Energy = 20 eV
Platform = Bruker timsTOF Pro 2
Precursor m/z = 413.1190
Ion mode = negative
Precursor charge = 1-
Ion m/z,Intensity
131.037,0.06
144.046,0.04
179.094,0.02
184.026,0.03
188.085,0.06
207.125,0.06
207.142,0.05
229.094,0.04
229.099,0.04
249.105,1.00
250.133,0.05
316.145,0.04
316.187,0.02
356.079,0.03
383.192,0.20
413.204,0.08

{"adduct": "[M+HCOO]-", "neutral_mass": "368.1206", "formula": "C17H21FN2O4S", "precursor_ion": "C18H22FN2O6S-", "smiles": "O=C1CCCN1CC(=O)N(Cc1ccccc1F)C1CCS(=O)(=O)C1"}
